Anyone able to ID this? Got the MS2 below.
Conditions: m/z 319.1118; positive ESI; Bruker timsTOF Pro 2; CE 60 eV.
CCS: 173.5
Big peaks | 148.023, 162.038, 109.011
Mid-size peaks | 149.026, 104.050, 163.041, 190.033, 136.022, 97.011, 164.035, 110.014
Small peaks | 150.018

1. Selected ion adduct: [M+H]+
2. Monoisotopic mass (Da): 318.1038
3. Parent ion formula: C16H19N2O3S+
4. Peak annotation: 190.033 C10H8NOS+; 162.038 C9H8NS+; 148.023 C8H6NS+; 136.022 C7H6NS+; 104.050 C7H6N+
5. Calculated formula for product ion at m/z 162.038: C9H8NS+
6. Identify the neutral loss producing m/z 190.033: C6H11NO2
7. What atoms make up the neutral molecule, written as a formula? C16H18N2O3S
8. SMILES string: O=C(CCc1nc2ccccc2s1)NC1(C(=O)O)CCCC1
